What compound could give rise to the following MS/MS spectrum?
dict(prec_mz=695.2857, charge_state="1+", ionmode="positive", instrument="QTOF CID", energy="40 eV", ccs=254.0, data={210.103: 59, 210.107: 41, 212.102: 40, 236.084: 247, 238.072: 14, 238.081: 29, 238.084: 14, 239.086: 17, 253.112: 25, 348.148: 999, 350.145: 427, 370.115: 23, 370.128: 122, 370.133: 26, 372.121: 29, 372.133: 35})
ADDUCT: [2M+H]+
FORMULA: C18H22ClN3O2
SMILES: Cc1cc(CNC(=O)N2CCC(C)(c3ccc(Cl)cc3)CC2)on1
